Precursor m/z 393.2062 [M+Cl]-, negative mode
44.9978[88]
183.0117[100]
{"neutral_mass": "358.2369", "candidate_formulas": "C20H30N4O2 (-0.2 ppm), C12H32ClFN8O (-1.0 ppm), C17H34ClF3N2 (+1.5 ppm), C15H33F3N4S (-2.8 ppm), C19H34O6 (+3.5 ppm); 14 CHNOPSFCl formulas within 5 ppm", "formula": "C20H30N4O2", "groups": "amide, pyrazole", "smiles": "CN(C(=O)C1CC2(CCC2)C1)C1CCCN(C(=O)Cc2ccn[nH]2)CC1", "instrument": "Orbitrap ID-X", "collision_energy": "NCE 60"}
